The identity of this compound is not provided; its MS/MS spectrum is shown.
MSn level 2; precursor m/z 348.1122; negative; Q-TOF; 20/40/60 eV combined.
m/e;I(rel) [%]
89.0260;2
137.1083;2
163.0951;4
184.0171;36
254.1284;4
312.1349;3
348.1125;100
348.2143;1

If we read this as [M-H]-, the neutral should be 348.1122 + 1.0073 = 349.1195 Da.
The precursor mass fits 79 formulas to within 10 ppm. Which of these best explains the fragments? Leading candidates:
C17H20ClN3O3 +0.5 ppm, 100%
C14H21ClFN3O4 -2.8 ppm, 100%
C11H21ClN7O2P +3.4 ppm, 100%
Candidate C17H20ClN3O3 preferred (+0.5 ppm, RDBE 9); candidates such as C14H21ClFN3O4 achieve the same coverage only with more heteroatom kinds.
Assign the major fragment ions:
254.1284 C15H16N3O-, loss of C2H3ClO2
184.0171 C8H7ClNO2-, loss of C9H12N2O
Fragment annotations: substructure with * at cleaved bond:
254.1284 *c1cccc(NC(=O)c2cnn(CC(C)C)c2C)c1*
184.0171 *Nc1cccc(C(=O)OC)c1Cl
The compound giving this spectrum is methyl 2-chloro-3-[5-methyl-1-(2-methylpropyl)-1H-pyrazole-4-amido]benzoate, C17H20ClN3O3, SMILES COC(=O)c1cccc(NC(=O)c2cnn(CC(C)C)c2C)c1Cl.
